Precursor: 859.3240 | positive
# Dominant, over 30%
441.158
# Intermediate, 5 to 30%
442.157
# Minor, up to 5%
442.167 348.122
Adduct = [2M+Na]+
Formula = C20H26N4O4S
Instrument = Bruker timsTOF Pro 2
Collision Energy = 60 eV
Ccs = 282.4
